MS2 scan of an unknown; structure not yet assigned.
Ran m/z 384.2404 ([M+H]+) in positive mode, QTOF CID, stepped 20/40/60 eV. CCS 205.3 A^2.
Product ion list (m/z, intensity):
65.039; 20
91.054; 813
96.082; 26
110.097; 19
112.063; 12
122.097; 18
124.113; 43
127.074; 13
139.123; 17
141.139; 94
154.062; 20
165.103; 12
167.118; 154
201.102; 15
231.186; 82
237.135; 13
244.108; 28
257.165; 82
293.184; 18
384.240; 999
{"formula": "C21H29N5O2", "smiles": "COc1nn(C)cc1NC(=O)N1CCC2(CCN(Cc3ccccc3)CC2)C1", "name": "8-benzyl-N-(3-methoxy-1-methyl-1H-pyrazol-4-yl)-2,8-diazaspiro[4.5]decane-2-carboxamide"}
